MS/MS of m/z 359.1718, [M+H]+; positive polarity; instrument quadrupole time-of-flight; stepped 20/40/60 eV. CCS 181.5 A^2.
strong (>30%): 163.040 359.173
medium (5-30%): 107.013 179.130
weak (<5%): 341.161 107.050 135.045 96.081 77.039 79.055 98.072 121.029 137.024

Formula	C18H22N4O4
Smiles	Cn1cnnc1CC1(O)CCCN(C(=O)c2cccc3c2OCCO3)C1
